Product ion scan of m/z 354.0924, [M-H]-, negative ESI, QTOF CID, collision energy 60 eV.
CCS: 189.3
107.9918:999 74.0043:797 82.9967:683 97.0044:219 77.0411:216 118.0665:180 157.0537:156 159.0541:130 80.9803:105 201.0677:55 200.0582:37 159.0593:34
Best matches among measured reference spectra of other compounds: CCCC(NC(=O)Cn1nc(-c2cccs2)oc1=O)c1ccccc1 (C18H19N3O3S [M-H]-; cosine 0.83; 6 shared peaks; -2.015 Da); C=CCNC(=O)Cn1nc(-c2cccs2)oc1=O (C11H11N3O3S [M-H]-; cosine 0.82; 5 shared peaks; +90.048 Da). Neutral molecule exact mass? 355.0991. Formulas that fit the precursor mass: C18H17N3O3S (+1.7 ppm), C13H23FNO5PS (-6.1 ppm), C12H22ClN3O5S (+7.9 ppm), C14H21Cl2F2N3O (-9.3 ppm); 94 CHNOPSFCl formulas within 10 ppm. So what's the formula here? C18H17N3O3S. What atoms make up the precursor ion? C18H16N3O3S-. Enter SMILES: O=C(Cn1nc(-c2cccs2)oc1=O)NC1(c2ccccc2)CCC1. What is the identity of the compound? 2-[2-oxo-5-(thiophen-2-yl)-2,3-dihydro-1,3,4-oxadiazol-3-yl]-N-(1-phenylcyclobutyl)acetamide.
